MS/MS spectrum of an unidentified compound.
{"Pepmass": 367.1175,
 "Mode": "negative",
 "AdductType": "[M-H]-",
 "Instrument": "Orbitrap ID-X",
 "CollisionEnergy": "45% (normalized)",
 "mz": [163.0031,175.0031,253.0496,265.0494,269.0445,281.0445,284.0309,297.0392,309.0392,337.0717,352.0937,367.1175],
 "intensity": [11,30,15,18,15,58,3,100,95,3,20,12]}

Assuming [M-H]-, subtracting the adduct gives 367.1175 + 1.0073 = 368.1248 Da for the neutral.
For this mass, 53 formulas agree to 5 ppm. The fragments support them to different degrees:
C8H23Cl2FN8O3 -1.7 ppm, 94%
C19H22F2O3S -2.7 ppm, 99%
C10H24F3N4O3PS -3.0 ppm, 98%
C21H20O6 -3.3 ppm, 99%
Equal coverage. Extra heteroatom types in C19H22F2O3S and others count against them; C21H20O6 stands (-3.3 ppm, RDBE 12).
Going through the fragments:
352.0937 C20H16O6-, loss of a methyl radical (CH3)
297.0392 C16H9O6-, loss of C5H10
281.0445 C16H9O5-, loss of C5H10O
265.0494 C16H9O4-, loss of C5H10O2
175.0031 C9H3O4-, loss of C12H16O2
Annotated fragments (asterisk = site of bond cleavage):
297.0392 *c1c(O)cc(O)c2c(=O)c(O)c(-c3ccc(OC)cc3)oc12
Solution: Icaritin (C21H20O6), SMILES c1cc(-c2oc3c(CC=C(C)C)c(O)cc(O)c3c(=O)c2O)ccc1OC.
Pathway/superclass/class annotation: Shikimates and Phenylpropanoids / Flavonoids / Flavonols
